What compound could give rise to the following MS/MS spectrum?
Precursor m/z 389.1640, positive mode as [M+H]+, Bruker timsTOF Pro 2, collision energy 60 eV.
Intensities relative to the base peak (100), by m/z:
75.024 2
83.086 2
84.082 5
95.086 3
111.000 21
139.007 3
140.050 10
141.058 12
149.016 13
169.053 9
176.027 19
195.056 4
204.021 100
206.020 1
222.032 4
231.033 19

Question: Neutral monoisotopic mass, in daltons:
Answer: 388.1554
Question: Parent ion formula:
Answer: C21H26ClN2O3+
Question: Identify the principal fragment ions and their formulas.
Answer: 231.033 C12H8ClN2O+; 204.021 C11H7ClNO+; 176.027 C10H7ClN+; 141.058 C10H7N+; 140.050 C10H6N+; 111.000 C6H4Cl+; 95.086 C7H11+; 84.082 C5H10N+
Question: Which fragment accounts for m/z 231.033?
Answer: C12H8ClN2O+
Question: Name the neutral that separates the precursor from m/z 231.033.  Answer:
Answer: C9H18O2
Question: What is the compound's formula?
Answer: C21H25ClN2O3
Question: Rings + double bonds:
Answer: 10
Question: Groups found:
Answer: amide; benzene ring; pyridine; aryl chloride
Question: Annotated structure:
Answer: CCN(C(=O)c1cccc(Oc2ccc(Cl)cc2)n1)C1CCOC(C)(C)C1
